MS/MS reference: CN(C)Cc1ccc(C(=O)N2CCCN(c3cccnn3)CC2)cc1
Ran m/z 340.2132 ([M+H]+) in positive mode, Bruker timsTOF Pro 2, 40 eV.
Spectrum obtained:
77.039	5.4
80.049	4.8
91.055	10.5
96.056	7.0
103.055	10.9
105.034	45.8
108.056	7.7
119.049	12.9
120.056	12.3
122.072	9.0
133.063	4.4
134.071	11.9
134.097	22.2
136.087	15.7
144.081	10.9
147.068	11.0
162.092	100.0
175.098	44.9
177.113	21.4
295.156	6.5
Collision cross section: 172.5
